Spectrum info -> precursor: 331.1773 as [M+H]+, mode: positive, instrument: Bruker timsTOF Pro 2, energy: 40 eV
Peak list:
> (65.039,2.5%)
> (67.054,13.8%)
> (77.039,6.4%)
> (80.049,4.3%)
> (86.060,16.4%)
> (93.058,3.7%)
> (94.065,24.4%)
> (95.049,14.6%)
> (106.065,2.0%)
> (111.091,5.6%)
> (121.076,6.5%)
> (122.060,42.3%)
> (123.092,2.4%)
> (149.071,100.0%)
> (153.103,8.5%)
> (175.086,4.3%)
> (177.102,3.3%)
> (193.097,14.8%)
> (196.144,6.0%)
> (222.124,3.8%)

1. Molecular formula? C17H22N4O3
2. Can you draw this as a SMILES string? CC1Cc2c(nn(C)c2C(=O)NCc2ncoc2C2CC2)C(C)O1
